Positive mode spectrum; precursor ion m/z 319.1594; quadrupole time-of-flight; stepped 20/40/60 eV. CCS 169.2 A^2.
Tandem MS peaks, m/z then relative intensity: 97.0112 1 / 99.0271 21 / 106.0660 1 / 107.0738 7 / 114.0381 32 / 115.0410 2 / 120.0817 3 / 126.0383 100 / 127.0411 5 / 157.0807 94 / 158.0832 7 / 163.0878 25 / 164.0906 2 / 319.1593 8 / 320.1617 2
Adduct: [M+H]+
Neutral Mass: 318.1514
Precursor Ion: C16H23N4OS+
Fragments: 157.0807 C7H13N2S+, 126.0383 C6H8NS+, 114.0381 C5H8NS+
Formula: C16H22N4OS
Rdbe: 8
Groups: urea; pyridine; thiazole
Smiles: CCc1cnc(CN(C)C(=O)NCCc2ccc(C)nc2)s1
